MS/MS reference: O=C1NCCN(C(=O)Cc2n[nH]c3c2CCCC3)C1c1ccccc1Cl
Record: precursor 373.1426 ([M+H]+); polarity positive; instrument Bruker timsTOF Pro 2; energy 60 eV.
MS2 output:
77.0397:3[C6H5+] 79.0553:2[C6H7+] 80.0502:3 81.0712:4 91.0546:4[C7H7+] 107.0611:21[C6H7N2+] 108.0814:4 121.0407:3 125.0159:2[C7H6Cl+] 135.0923:100[C8H11N2+] 140.0269:10[C7H7ClN+] 162.1025:2[C9H12N3+] 163.0872:16[C9H11N2O+] 183.0693:2[C9H12ClN2+]
Ion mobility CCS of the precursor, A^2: 188.9
